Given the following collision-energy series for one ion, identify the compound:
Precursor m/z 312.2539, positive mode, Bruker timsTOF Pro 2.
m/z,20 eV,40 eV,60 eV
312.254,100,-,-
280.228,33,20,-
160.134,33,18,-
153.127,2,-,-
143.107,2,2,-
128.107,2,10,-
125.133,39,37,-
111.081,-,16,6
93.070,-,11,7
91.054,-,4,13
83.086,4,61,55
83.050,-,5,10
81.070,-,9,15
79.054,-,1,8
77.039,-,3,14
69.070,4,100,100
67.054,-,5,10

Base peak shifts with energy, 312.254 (C18H34NO3+) first, then 69.070 (C5H9+) at the top of the ramp.
{"adduct": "[M+H]+", "formula": "C18H33NO3", "smiles": "COCC(NC(=O)C1CC(C)CC(C)(C)C1)C1CCOCC1"}
